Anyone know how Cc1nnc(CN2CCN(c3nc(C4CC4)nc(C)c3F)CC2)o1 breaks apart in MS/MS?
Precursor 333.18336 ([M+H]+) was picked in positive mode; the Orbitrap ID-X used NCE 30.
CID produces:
peaks <- data.frame(mz = c(249.15094, 333.18362, 194.10866, 220.12473, 82.06480, 168.09291),
  i = c(100, 28, 19, 6, 4, 3),
  label = c("C13H18FN4+", "C16H22FN6O+", "C10H13FN3+", "C12H15FN3+", "C5H8N+", "C8H11FN3+"))
